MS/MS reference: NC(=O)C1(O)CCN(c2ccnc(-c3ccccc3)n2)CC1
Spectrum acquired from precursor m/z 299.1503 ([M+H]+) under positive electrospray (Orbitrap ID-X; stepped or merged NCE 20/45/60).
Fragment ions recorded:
strong (>30%): 184.0871 [C11H10N3+] 254.1289 [C15H16N3O+] 299.1503 [C16H19N4O2+]
medium (5-30%): 172.0871 [C10H10N3+]
weak (<5%): 151.0867 155.0604 [C10H7N2+]
